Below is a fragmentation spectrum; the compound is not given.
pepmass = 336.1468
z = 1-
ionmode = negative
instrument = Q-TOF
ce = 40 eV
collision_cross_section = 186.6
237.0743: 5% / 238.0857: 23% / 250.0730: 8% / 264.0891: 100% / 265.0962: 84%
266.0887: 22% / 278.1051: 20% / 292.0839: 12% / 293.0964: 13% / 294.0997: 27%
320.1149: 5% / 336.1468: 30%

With [M-H]- as the ion type, we get M = 336.1468 + 1.0073 = 337.1541.
Against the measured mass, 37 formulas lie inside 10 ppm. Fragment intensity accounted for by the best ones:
C18H19N5O2 +0.6 ppm, 87%
C10H20F5N5O2 +1.1 ppm, 80%
C14H24FNO7 +1.2 ppm, 87%
C18H27NOS2 +2.0 ppm, 87%
C10H23N7O4S +2.5 ppm, 87%
Tied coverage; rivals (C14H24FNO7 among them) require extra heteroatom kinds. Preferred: C18H19N5O2, +0.6 ppm, RDBE 12.
Can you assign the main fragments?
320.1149 C17H14N5O2-, loss of CH4
294.0997 C15H12N5O2-, loss of propene (C3H6)
292.0839 C15H10N5O2-, loss of C3H8
278.1051 C15H12N5O-, loss of C3H6O
264.0891 C14H10N5O-, loss of C4H8O
250.0730 C13H8N5O-, loss of C5H10O
These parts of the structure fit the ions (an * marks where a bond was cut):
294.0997 *N1C(=O)CCc2cc(Nc3ncnc4onc(C)c34)ccc21
292.0839 *N1C(=O)CCc2cc(Nc3ncnc4onc(C)c34)ccc21
278.1051 *c1cc(Nc2ncnc3onc(C)c23)ccc1N(*)CCC
The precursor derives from 6-({3-methyl-[1,2]oxazolo[5,4-d]pyrimidin-4-yl}amino)-1-propyl-1,2,3,4-tetrahydroquinolin-2-one (C18H19N5O2), SMILES CCCN1C(=O)CCc2cc(Nc3ncnc4onc(C)c34)ccc21.
